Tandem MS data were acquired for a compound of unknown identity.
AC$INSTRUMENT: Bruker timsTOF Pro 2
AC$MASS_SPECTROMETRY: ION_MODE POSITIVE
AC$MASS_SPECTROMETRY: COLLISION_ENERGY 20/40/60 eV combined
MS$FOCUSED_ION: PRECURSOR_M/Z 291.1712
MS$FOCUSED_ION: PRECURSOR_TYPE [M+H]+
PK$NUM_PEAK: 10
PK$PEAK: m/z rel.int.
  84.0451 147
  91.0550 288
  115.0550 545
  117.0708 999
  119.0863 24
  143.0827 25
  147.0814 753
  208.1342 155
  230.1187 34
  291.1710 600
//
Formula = C16H22N2O3
Smiles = NC(=O)CC1CN(Cc2cccc3c2CCOC3)CCO1
